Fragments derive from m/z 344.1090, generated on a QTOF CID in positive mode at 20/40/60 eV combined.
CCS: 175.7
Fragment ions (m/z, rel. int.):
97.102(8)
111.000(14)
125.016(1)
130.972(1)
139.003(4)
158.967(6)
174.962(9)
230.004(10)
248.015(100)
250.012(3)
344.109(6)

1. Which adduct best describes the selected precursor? [M+H]+
2. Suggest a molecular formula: C16H22ClNO3S
3. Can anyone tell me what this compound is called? 2-(2-chlorobenzenesulfonyl)-N-methyl-N-(2-methylcyclohexyl)acetamide
4. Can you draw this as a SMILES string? CC1CCCCC1N(C)C(=O)CS(=O)(=O)c1ccccc1Cl
